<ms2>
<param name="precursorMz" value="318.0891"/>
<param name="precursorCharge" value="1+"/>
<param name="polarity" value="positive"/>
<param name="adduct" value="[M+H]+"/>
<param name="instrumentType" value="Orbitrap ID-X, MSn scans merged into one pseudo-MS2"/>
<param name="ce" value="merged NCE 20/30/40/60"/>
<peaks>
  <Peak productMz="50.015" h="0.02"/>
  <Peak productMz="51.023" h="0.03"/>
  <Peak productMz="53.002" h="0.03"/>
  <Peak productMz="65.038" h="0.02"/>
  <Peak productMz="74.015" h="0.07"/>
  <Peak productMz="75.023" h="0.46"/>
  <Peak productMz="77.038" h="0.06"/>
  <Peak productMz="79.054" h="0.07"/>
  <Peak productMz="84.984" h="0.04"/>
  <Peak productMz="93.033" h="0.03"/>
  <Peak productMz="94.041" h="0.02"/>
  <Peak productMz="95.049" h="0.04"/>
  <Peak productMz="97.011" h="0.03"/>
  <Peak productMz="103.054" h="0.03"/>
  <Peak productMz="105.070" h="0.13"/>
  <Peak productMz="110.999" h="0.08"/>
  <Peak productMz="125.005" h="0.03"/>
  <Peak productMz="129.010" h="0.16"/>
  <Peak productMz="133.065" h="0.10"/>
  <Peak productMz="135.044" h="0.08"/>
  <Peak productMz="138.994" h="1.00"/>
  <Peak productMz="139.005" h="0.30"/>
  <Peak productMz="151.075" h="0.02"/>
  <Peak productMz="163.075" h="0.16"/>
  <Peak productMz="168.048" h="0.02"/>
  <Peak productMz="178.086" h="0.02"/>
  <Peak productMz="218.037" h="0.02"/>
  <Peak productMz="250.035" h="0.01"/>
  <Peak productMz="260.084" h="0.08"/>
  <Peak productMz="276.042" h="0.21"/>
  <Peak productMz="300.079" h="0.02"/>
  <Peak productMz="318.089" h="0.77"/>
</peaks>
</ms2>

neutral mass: 317.0819
precursor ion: C17H17ClNO3+
fragments: 276.042 C14H11ClNO3+; 163.075 C10H11O2+; 138.994 C7H4ClO+; 105.070 C8H9+; 75.023 C6H3+
neutral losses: C3H6 (propene) to 276.042
diagnostic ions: 135.044 = methylenedioxybenzyl or methoxybenzoyl, 77.038 = phenyl
formula: C17H16ClNO3
rdbe: 10
groups: amide; benzene ring; aryl chloride
smiles: C(=O)(Nc1cc2c(cc1CCC)OCO2)c1ccccc1Cl
name: 2-chloro-N-(6-propyl-1,3-benzodioxol-5-yl)benzamide
